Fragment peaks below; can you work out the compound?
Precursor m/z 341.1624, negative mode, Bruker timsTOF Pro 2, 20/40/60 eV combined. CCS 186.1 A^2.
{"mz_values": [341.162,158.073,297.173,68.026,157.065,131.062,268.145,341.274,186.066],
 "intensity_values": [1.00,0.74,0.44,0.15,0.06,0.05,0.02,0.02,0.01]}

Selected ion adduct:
[M-H]-
Mass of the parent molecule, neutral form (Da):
342.1692
Which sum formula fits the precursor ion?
C18H21N4O3-
MS2 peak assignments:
297.173 C17H21N4O-; 158.073 C9H8N3-; 68.026 C2H2N3-
Fragment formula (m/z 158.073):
C9H8N3-
Name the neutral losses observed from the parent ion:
CO2 (carbon dioxide) to 297.173
Give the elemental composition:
C18H22N4O3
double_bond_equivalents:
10
Which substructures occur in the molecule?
carboxylic acid, amide, benzene ring
Which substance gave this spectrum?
2-{1-[3-methyl-4-(1H-1,2,4-triazol-1-yl)benzoyl]azepan-4-yl}acetic acid
Proposed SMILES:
n1cnn(-c2ccc(C(=O)N3CCCC(CC(=O)O)CC3)cc2C)c1
